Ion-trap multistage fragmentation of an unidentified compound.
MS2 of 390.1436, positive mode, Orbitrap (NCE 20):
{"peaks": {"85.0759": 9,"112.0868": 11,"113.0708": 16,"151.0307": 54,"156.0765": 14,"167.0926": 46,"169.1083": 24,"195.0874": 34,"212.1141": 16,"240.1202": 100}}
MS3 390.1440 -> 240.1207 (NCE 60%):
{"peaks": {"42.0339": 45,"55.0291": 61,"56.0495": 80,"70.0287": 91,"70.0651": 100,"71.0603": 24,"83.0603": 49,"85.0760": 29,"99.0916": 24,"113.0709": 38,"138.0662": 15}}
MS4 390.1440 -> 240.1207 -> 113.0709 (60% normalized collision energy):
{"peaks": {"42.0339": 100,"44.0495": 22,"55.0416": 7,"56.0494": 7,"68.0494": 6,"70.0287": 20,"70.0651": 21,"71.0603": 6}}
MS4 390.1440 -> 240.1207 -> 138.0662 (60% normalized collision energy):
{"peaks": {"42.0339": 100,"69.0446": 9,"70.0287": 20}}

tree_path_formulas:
C17H21ClN7O2+ -(C9H7Cl)-> C8H14N7O2+ -(C3H5N5O)-> C5H9N2O+
C17H21ClN7O2+ -(C9H7Cl)-> C8H14N7O2+ -(C2H6N4O)-> C6H8N3O+
1. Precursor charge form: [M+H]+
2. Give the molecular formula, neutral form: C17H20ClN7O2
3. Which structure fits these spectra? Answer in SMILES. O=C(Cn1cnnn1)N1CCN(C(=O)NC2CCc3c(Cl)cccc32)CC1
